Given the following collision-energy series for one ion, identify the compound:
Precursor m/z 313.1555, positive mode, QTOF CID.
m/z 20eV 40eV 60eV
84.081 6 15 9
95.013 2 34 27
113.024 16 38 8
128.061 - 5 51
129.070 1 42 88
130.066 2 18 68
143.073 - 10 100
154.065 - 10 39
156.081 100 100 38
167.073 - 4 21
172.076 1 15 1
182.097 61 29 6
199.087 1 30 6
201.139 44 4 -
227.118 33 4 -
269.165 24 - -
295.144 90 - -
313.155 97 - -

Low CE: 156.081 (C11H10N+) most intense. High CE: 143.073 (C10H9N+) most intense.
Adduct	[M+H]+
Fragments	295.144 C18H19N2O2+, 269.165 C17H21N2O+, 227.118 C14H15N2O+, 201.139 C13H17N2+, 199.087 C12H11N2O+, 182.097 C13H12N+, 167.073 C12H9N+, 156.081 C11H10N+
Formula	C18H20N2O3
Smiles	O=C(O)C1(C(=O)N2CCC(c3c[nH]c4ccccc34)CC2)CC1
